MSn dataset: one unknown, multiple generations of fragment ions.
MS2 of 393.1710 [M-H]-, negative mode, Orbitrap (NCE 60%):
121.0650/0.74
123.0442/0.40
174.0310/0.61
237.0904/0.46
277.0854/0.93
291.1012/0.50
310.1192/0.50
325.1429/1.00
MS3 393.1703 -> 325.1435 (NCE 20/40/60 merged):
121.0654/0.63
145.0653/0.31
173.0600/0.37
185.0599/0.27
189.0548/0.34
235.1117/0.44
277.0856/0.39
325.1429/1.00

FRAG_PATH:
C21H26FO6- -(CH5FO2)-> C20H21O4-
- Which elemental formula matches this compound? C21H27FO6
- Which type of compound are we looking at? Lipids and lipid-like molecules > Steroids and steroid derivatives > Hydroxysteroids
- Annotated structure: CC12C=CC(=O)C=C1CCC1C3CC(O)C(O)(C(=O)CO)C3(C)CC(O)C12F
- Assigned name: triamcinolone
